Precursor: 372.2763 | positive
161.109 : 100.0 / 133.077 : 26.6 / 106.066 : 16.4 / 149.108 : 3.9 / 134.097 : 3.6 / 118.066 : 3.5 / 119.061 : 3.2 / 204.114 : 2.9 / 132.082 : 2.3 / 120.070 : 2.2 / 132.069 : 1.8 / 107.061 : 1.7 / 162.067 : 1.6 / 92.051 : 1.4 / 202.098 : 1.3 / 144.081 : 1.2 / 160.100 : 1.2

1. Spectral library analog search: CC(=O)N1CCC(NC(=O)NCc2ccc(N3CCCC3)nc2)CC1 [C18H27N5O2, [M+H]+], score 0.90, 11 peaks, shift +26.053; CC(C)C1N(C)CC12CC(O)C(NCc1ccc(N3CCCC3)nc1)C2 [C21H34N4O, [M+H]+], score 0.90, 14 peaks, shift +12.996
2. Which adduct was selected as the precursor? [M+H]+
3. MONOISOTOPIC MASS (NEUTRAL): 371.2685
4. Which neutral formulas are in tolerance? C21H33N5O (+1.4 ppm), C18H34FN5O2 (-1.7 ppm), C19H38N3O2P (-3.1 ppm), C20H38ClN3O (-3.5 ppm); 12 CHNOPSFCl formulas within 10 ppm
5. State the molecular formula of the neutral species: C21H33N5O
6. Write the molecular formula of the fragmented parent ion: C21H34N5O+
7. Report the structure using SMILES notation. O=C(NCc1ccc(N2CCCC2)nc1)NC1CCN(CC2CCCC2)C1
8. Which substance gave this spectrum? 3-[1-(cyclopentylmethyl)pyrrolidin-3-yl]-1-{[6-(pyrrolidin-1-yl)pyridin-3-yl]methyl}urea
9. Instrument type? Bruker timsTOF Pro 2
10. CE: 60 eV
11. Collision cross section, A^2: 201.8
